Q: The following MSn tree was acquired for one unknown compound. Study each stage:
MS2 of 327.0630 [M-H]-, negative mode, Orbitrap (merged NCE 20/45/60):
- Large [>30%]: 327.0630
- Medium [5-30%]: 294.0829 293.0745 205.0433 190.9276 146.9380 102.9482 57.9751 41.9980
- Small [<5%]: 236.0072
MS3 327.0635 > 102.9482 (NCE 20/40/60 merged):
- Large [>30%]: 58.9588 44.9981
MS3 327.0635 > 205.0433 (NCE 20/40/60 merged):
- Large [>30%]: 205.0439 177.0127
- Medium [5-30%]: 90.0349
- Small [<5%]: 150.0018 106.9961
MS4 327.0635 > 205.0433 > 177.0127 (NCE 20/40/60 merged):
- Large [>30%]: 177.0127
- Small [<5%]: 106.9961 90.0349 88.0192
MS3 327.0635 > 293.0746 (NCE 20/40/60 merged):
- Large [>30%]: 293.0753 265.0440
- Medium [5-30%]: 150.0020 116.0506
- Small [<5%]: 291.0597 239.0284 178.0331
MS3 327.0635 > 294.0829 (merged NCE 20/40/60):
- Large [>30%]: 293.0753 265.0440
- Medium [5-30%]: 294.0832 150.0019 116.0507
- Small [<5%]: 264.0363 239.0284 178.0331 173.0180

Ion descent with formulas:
C17H15N2OS2- -(C7H6S)-> C10H9N2OS- -(C2H4)-> C8H5N2OS-
C17H15N2OS2- -(H2S)-> C17H13N2OS-
C17H15N2OS2- -(HS)-> C17H14N2OS-
formula	C17H16N2OS2
smiles	C(Sc1nc2sc3c(c2c(=O)[nH]1)CCCC3)c1ccccc1
